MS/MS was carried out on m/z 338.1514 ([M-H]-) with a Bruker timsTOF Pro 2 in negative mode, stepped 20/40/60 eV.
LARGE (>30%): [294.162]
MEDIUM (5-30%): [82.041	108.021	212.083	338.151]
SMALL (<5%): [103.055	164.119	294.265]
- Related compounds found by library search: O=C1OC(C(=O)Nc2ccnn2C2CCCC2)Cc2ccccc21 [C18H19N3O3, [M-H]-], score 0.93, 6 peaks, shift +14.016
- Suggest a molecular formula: C19H21N3O3
- Output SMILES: O=C1OC(C(=O)Nc2ccnn2C2CCCCC2)Cc2ccccc21
